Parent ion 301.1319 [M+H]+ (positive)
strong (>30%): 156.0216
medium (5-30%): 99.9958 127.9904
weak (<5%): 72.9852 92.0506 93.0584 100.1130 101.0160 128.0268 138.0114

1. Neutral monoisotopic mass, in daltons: 300.1241
2. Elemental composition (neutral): C14H21ClN2O3
3. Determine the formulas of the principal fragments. 156.0216 C7H7ClNO+; 128.0268 C6H7ClN+; 127.9904 C5H3ClNO+; 99.9958 C4H3ClN+; 93.0584 C6H7N+
4. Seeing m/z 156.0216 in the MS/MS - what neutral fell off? C7H15NO2
5. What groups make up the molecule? carboxylic acid, amide, aryl chloride
6. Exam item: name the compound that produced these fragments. 2-[1-(4-chloro-1-ethyl-1H-pyrrol-2-yl)-N-(2,2-dimethylpropyl)formamido]acetic acid
7. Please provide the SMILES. C(N(CC(=O)O)C(=O)c1cc(Cl)cn1CC)C(C)(C)C
8. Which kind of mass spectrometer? Bruker timsTOF Pro 2
9. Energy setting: stepped 20/40/60 eV
10. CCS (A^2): 239.0
